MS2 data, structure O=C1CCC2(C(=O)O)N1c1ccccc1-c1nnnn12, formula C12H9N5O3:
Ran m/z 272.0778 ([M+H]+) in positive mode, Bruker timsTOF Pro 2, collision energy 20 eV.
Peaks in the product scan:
[172.0876,100.0];
[200.0838,31.1];
[272.0785,12.1] [C12H10N5O3+];
[228.0893,11.6] [C11H10N5O+];
[155.0612,9.0];
[171.0786,8.7];
[183.0562,7.4];
[170.0722,7.1];
[226.0715,7.0] [C11H8N5O+];
[182.0721,6.2];
[185.0719,5.4];
[157.0766,5.1];
[132.0690,5.1];
[198.0669,4.8];
[130.0658,3.5] [C9H8N+];
[254.0678,3.5] [C12H8N5O2+];
[145.0777,3.3]
Ion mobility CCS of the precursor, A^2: 154.3
